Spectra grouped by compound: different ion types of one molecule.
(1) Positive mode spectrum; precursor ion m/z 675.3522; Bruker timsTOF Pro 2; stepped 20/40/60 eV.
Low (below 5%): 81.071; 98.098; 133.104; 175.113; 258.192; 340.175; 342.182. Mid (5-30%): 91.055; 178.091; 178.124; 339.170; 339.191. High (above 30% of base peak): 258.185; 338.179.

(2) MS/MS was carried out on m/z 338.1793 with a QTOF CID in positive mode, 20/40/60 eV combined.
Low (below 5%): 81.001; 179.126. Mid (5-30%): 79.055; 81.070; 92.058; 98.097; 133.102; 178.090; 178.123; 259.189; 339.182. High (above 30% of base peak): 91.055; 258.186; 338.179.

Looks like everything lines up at 337.1725 from 675.3522 as [2M+H]+, 337.1720 from 338.1793 as [M+H]+ neutral.
Question: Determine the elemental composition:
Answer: C18H27NO3S
Question: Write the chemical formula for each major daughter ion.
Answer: from the [M+H]+ precursor, 258.186 C17H24NO+, 178.123 C11H16NO+, 133.102 C10H13+, 91.055 C7H7+, 81.070 C6H9+
Question: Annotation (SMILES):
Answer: c1ccccc1C(CCC)C(=O)NC1CCCC(S(C)(=O)=O)C1
